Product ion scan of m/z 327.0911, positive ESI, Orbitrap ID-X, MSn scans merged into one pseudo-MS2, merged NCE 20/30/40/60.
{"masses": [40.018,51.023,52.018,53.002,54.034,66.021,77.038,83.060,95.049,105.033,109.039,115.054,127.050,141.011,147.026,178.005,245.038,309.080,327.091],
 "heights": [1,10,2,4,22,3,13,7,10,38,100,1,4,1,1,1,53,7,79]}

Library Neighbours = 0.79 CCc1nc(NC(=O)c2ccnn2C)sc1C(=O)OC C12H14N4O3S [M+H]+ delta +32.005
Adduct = [M+H]+
Candidate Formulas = C16H14N4O2S (+0.2 ppm), C24H10N2 (-1.8 ppm), C7H14F4N4O6 (-3.4 ppm), C9H17ClFN6O2P (+4.6 ppm); 40 CHNOPSFCl formulas within 5 ppm
Formula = C16H14N4O2S
Diagnostic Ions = 77.038 = phenyl
Smiles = CC(=O)c1sc(NC(=O)c2ccnn2C)nc1-c1ccccc1
